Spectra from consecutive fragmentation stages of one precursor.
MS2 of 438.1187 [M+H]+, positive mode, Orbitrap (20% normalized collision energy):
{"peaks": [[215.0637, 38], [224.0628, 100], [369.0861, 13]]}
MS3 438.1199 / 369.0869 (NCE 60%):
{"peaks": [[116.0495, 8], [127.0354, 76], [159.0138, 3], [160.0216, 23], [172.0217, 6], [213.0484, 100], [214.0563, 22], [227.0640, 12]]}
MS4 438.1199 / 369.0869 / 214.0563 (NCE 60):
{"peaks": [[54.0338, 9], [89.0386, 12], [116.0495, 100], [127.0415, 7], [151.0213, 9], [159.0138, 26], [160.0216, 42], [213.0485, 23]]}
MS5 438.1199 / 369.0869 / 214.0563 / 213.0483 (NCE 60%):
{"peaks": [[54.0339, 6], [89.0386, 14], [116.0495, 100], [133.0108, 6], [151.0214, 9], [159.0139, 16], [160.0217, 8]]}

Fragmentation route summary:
C22H18F2N5OS+, minus C2H3N3 gives C20H15F2N2OS+, minus C8H5F2O gives C12H10N2S+, minus H gives C12H9N2S+
Formula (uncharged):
C22H17F2N5OS
Tentative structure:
CC(c1nc(-c2ccc(C#N)cc2)cs1)C(O)(Cn1cncn1)c1cc(F)ccc1F
Name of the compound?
Isavuconazole
